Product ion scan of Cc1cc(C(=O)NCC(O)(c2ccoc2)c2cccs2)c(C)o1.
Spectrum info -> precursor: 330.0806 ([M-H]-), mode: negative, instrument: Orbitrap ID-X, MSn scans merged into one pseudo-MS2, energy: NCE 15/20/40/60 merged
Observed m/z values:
124.0403 ... 100.0 = C6H6NO2-
148.0403 ... 74.6
246.0771 ... 63.9 = C13H12NO4-
96.0454 ... 16.1 = C5H6NO-
67.0188 ... 15.8 = C4H3O-
97.0294 ... 15.8 = C5H5O2-
203.0586 ... 15.4 = C11H9NO3-
79.0189 ... 12.6 = C5H3O-
